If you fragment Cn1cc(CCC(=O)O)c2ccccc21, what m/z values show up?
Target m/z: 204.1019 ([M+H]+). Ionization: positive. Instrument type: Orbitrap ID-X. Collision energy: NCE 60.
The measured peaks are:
91.054 [4]
95.049 [9]
103.054 [12]
115.054 [5] C9H7+
117.057 [3] C8H7N+
117.069 [6]
128.049 [10] C9H6N+
130.064 [4] C9H8N+
131.072 [3] C9H9N+
143.036 [3]
143.072 [21] C10H9N+
144.080 [100] C10H10N+
146.059 [4]
